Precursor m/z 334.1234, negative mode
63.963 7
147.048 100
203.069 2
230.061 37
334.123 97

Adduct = [M-H]-
Candidate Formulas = C16H21N3O3S (+0.9 ppm), C16H21F4NS (-7.2 ppm), C9H22FN3O9 (-9.9 ppm); 57 CHNOPSFCl formulas within 10 ppm
Formula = C16H21N3O3S
Fragments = 230.061 C8H12N3O3S-, 147.048 C6H11O2S-, 63.963 O2S-
Groups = sulfone, benzene ring
Smiles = O=S(=O)(CC1CCCC1)c1nnc(O)n1CCc1ccccc1
Instrument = Bruker timsTOF Pro 2
Collision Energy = stepped 20/40/60 eV
Ccs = 182.7
